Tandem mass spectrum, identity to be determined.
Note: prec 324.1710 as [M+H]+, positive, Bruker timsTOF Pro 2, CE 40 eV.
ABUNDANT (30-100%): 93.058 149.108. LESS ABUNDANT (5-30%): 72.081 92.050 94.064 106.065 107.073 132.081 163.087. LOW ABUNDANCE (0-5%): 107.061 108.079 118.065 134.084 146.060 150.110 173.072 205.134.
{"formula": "C19H21N3O2", "smiles": "CC(Oc1ccc(C#N)cc1)C(=O)N(Cc1cccnc1)C(C)C"}
